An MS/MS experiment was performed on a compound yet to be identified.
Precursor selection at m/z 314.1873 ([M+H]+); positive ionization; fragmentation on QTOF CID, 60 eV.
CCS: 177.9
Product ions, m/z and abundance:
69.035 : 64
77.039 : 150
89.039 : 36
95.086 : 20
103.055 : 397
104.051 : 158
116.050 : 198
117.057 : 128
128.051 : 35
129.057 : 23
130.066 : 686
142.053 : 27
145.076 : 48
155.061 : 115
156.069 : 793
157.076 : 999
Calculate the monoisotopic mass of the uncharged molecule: 313.1790. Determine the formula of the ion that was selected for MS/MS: C18H24N3O2+. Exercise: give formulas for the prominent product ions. 157.076 C10H9N2+, 156.069 C10H8N2+, 77.039 C6H5+. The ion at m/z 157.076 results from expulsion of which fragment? C8H15NO2. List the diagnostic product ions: 77.039 = phenyl. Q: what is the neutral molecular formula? C18H23N3O2. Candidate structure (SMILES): C1CC(C(=O)NCc2nccn2-c2ccccc2)C(C(C)C)O1.
